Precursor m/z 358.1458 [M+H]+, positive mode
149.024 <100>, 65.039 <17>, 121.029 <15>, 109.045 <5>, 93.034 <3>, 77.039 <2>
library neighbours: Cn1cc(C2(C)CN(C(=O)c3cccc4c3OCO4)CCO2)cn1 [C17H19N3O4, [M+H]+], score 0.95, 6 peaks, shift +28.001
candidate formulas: C15H23F4NO2S (-0.1 ppm), C20H20FNO4 (+2.5 ppm), C18H25F2NS2 (-3.1 ppm), C12H25ClFN5O2S (-4.6 ppm), C9H21F5N5O2P (+9.0 ppm); 69 CHNOPSFCl formulas within 10 ppm
formula: C20H20FNO4
fragments: 149.024 C8H5O3+, 121.029 C7H5O2+, 109.045 C7H6F+, 93.034 C6H5O+, 65.039 C5H5+
diagnostic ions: 109.045 = fluorobenzyl
groups: amide, alcohol, benzene ring, pyrrolidine, aryl fluoride
smiles: O=C(c1cccc2c1OCO2)N1CCC(CO)(Cc2ccc(F)cc2)C1
instrument: Bruker timsTOF Pro 2
collision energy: 60 eV
ccs: 175.2
